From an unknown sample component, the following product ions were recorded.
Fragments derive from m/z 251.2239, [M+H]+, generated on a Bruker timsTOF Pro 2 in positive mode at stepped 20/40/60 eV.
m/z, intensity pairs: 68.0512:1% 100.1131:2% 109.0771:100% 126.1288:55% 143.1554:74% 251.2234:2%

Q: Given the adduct [M+H]+, what is the neutral mass? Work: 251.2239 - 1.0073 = 250.2166 Da.
Candidates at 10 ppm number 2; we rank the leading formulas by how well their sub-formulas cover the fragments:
C14H26N4 +3.5 ppm, 100%
C11H27FN4O -1.1 ppm, 32%
Selected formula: C14H26N4 (error +3.5 ppm, RDBE 4).
Here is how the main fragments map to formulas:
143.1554 C8H19N2+, loss of C6H8N2
126.1288 C8H16N+, loss of C6H11N3
109.0771 C6H9N2+, loss of C8H18N2
Result: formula C14H26N4, SMILES Cc1n[nH]c(C)c1CNCCN1CCCC(C)C1
